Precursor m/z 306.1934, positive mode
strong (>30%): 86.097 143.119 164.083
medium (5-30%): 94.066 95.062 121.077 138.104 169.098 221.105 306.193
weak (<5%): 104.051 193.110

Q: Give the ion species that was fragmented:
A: [M+H]+
Q: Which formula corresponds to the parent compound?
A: C15H23N5O2
Q: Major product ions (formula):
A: 169.098 C8H13N2O2+; 164.083 C8H10N3O+; 143.119 C7H15N2O+; 121.077 C7H9N2+; 86.097 C5H12N+
Q: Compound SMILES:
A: O=C(NCC(=O)N1CCCCC1)NC1CCc2[nH]cnc2C1
Q: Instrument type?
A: Bruker timsTOF Pro 2
Q: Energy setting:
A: stepped 20/40/60 eV
Q: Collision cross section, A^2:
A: 173.0
